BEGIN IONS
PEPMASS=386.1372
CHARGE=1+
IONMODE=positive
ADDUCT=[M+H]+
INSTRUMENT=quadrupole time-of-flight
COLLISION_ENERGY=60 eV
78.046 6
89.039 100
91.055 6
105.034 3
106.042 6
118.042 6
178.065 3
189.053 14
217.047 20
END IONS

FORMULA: C22H18F3NO2
SMILES: O=C(Nc1ccccc1-c1ccccc1)c1ccc(COCC(F)(F)F)cc1
